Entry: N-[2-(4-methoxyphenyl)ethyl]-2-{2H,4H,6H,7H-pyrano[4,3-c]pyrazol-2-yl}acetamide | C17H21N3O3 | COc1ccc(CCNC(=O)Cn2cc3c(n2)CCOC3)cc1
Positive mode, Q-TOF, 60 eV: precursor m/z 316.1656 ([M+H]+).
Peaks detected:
m/e          I(rel)
-------------------------
107.061      100
105.070      99
103.054      89
77.039       87
79.055       59
135.081      49
91.055       46
120.058      40
137.072      31
80.050       15
93.045       8
119.050      8
CCS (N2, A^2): 172.6
